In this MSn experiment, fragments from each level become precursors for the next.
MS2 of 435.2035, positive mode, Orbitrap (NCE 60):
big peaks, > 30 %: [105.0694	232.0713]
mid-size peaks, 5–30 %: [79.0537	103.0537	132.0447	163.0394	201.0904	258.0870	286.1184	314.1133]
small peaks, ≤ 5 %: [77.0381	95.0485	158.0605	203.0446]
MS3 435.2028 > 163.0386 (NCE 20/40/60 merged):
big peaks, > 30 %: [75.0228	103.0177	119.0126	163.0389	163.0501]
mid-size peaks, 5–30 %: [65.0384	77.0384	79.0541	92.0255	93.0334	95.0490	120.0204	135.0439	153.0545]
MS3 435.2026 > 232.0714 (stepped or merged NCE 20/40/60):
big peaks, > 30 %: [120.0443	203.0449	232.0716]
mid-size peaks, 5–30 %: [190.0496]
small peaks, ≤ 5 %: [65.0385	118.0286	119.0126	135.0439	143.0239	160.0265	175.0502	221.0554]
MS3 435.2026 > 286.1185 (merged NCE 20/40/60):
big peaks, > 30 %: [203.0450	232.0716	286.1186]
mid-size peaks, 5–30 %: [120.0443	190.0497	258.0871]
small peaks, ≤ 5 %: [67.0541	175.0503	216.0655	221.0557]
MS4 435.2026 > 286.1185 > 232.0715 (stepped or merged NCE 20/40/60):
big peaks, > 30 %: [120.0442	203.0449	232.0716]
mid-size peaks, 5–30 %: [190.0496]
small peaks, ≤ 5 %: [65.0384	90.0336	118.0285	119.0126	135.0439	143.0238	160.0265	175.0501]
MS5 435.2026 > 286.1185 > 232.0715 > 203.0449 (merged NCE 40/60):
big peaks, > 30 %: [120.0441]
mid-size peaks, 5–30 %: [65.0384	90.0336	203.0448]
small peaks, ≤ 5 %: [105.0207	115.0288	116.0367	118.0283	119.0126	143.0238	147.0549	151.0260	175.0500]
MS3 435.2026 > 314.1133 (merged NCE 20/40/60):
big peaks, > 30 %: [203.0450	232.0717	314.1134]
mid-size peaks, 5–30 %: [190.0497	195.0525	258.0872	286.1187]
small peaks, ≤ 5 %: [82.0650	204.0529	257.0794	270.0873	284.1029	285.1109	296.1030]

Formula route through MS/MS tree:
C24H27N4O4+ -(C13H17NO)-> C11H10N3O3+
C24H27N4O4+ -(C9H11NO)-> C15H16N3O3+ -(C4H6)-> C11H10N3O3+ -(CH3N)-> C10H7N2O3+
C24H27N4O4+ -(C8H11N)-> C16H16N3O4+
adduct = [M+H]+
formula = C24H26N4O4
smiles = C1CN(c2nc3cc(C(=O)OC)ccc3c(=O)n2CCc2ccccc2)CCC1C(N)=O
name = METHYL 2-(4-CARBAMOYLPIPERIDIN-1-YL)-4-OXO-3-(2-PHENYLETHYL)-3,4-DIHYDROQUINAZOLINE-7-CARBOXYLATE
